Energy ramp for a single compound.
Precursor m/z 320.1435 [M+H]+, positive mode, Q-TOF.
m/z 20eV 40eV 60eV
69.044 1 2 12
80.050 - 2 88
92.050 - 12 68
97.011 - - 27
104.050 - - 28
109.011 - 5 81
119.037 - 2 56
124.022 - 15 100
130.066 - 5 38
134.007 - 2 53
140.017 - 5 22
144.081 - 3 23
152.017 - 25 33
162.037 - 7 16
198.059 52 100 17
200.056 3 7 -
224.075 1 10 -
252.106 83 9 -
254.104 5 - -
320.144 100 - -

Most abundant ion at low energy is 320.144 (C16H22N3O2S+); at high energy it is 124.022 (C6H6NS+).
Product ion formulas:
252.106 C13H18NO2S+; 224.075 C11H14NO2S+; 198.059 C9H12NO2S+; 162.037 C9H8NS+; 152.017 C7H6NOS+; 144.081 C10H10N+; 140.017 C6H6NOS+; 134.007 C7H4NS+
Chemical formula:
C16H21N3O2S
Annotated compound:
1-[2-(ethanesulfonyl)phenyl]-4-(1H-imidazol-1-yl)piperidine
Elucidated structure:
CCS(=O)(=O)c1ccccc1N1CCC(n2ccnc2)CC1
